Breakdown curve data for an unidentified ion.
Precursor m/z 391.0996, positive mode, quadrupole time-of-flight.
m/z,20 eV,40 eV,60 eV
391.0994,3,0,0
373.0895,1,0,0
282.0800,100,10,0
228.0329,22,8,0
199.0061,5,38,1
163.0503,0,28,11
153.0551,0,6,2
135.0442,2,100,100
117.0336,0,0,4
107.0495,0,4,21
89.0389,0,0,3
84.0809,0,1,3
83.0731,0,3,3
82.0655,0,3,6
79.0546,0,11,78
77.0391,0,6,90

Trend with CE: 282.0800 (C13H16NO4S+) dominant early, 135.0442 (C8H7O2+) dominant late.
Question: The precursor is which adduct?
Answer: [M+H]+
Question: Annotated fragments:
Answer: 282.0800 C13H16NO4S+, 228.0329 C9H10NO4S+, 199.0061 C8H7O4S+, 135.0442 C8H7O2+, 107.0495 C7H7O+, 79.0546 C6H7+, 77.0391 C6H5+
Question: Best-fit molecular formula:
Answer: C15H22N2O6S2
Question: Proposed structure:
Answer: Cc1cc(S(=O)(=O)N2CCCC(S(=O)(=O)N(C)C)C2)ccc1C(=O)O
